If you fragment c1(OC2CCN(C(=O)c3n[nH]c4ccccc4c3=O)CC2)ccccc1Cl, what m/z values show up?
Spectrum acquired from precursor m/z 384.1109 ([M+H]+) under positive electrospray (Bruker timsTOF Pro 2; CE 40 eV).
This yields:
abundant: [145.0405 [C8H5N2O+]	173.0351 [C9H5N2O2+]]
less abundant: [84.0822 [C5H10N+]	117.0457	202.0618 [C10H8N3O2+]	212.0846 [C11H15ClNO+]]
low abundance: [90.0352 [C6H4N+]	191.0464	256.1092]
CCS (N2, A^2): 188.6
